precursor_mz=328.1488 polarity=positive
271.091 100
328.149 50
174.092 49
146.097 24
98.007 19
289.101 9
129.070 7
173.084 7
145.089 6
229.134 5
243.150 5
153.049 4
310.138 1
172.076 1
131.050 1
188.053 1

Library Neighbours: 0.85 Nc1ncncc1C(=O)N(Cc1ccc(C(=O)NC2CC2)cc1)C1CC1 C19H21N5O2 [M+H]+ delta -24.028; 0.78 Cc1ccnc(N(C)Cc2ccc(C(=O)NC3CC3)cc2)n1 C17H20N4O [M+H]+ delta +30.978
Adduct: [M+H]+
Neutral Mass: 327.1405
Candidate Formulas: C15H22FN3O2S (-0.5 ppm), C15H19F6N (-2.0 ppm), C18H21N3OS (+3.0 ppm), C10H17N9O4 (+3.6 ppm), C20H22ClNO (+7.7 ppm); 41 CHNOPSFCl formulas within 10 ppm
Formula: C18H21N3OS
Fragments: 271.091 C15H15N2OS+, 174.092 C11H12NO+, 146.097 C10H12N+, 129.070 C10H9+, 98.007 C4H4NS+
Groups: amide, tertiary amine, benzene ring, thiazole
Name: N-cyclopropyl-4-({cyclopropyl[(1,3-thiazol-5-yl)methyl]amino}methyl)benzamide
Smiles: O=C(NC1CC1)c1ccc(CN(Cc2cncs2)C2CC2)cc1
Instrument: Bruker timsTOF Pro 2
Collision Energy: 20 eV
Ccs: 186.8
